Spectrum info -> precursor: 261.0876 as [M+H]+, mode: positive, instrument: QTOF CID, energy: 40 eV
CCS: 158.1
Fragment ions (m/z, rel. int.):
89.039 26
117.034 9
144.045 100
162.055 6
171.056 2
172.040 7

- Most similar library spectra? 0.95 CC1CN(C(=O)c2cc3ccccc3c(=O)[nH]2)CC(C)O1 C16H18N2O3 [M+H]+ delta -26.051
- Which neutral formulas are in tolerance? C13H12N2O4 (+2.4 ppm), C10H16ClF3O2 (+4.7 ppm), C8H12F4N2O3 (+7.4 ppm), C12H15F2O2P (+9.8 ppm); 29 CHNOPSFCl formulas within 10 ppm
- Give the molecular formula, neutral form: C13H12N2O4
- Structure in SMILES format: O=C(O)CCNC(=O)c1cc2ccccc2c(=O)[nH]1
